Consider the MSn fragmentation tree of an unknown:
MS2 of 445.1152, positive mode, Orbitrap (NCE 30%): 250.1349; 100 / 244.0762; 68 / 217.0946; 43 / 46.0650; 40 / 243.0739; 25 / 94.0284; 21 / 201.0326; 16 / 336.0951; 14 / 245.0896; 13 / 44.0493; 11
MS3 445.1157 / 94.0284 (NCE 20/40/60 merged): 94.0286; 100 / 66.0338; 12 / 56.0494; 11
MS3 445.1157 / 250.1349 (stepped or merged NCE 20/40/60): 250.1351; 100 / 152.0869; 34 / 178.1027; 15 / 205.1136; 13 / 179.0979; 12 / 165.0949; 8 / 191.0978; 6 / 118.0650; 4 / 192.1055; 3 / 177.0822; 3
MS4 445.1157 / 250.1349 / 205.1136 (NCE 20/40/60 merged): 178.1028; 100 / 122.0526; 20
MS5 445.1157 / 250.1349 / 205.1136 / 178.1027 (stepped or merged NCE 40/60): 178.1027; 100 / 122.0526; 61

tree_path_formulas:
C18H20F3N4O4S+, minus C13H16F3N3O3S gives C5H4NO+
Identify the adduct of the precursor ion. [M+H]+. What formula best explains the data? C18H19F3N4O4S. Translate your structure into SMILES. CN(C)S(=O)(=O)c1c[nH]c(C(=O)N2CCNC(=O)C2c2ccc(C(F)(F)F)cc2)c1.
